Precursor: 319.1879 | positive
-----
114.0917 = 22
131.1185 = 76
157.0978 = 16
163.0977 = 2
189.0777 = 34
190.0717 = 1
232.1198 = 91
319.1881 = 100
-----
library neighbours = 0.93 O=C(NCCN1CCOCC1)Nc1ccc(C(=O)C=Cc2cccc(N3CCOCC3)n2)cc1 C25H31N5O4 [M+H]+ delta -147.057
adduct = [M+H]+
neutral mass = 318.1804
formula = C15H22N6O2
fragments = 232.1198 C11H14N5O+; 189.0777 C9H9N4O+; 157.0978 C7H13N2O2+; 131.1185 C6H15N2O+; 114.0917 C6H12NO+
smiles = Cc1nn(C)c2ncc(NC(=O)NCCN3CCOCC3)cc12
instrument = Bruker timsTOF Pro 2
collision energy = 20 eV
ccs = 182.6
